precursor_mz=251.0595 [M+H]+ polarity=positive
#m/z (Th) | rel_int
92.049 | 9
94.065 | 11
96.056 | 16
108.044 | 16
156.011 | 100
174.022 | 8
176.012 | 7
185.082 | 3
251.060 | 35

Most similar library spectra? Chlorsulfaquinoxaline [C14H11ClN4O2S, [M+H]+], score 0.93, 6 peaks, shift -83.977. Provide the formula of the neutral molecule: C10H10N4O2S. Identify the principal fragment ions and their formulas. 156.011 C6H6NO2S+; 96.056 C4H6N3+; 94.065 C6H8N+. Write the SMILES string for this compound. Nc1ccc(S(=O)(=O)Nc2ncccn2)cc1. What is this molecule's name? sulfadiazine. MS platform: Orbitrap ID-X. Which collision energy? NCE 20.
